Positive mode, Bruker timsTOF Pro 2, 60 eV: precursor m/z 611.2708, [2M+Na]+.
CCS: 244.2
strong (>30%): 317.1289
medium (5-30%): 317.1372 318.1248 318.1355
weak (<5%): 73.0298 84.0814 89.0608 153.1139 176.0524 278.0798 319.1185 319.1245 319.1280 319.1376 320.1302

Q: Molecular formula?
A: C15H22N2O2S
Q: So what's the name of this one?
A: N-(4-hydroxycyclohexyl)-2-(thiophen-2-yl)pyrrolidine-1-carboxamide
Q: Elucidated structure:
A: O=C(NC1CCC(O)CC1)N1CCCC1c1cccs1
